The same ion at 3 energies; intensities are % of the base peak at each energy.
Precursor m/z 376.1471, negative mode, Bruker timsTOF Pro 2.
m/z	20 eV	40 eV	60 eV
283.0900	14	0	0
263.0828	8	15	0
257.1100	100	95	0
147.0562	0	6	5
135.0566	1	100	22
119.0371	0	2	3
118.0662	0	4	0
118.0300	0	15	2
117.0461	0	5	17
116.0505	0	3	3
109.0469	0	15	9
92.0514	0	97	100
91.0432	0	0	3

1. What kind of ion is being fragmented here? [M-H]-
2. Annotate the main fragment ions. 283.0900 C16H12FN2O2-; 263.0828 C16H11N2O2-; 257.1100 C15H14FN2O-; 135.0566 C7H7N2O-; 118.0300 C7H4NO-; 117.0461 C7H5N2-; 109.0469 C7H6F-
3. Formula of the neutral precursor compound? C22H20FN3O2
4. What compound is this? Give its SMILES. O=C(Nc1ccccc1)Nc1ccc(C(=O)NCCc2ccccc2F)cc1
5. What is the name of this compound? N-[2-(2-fluorophenyl)ethyl]-4-[(phenylcarbamoyl)amino]benzamide
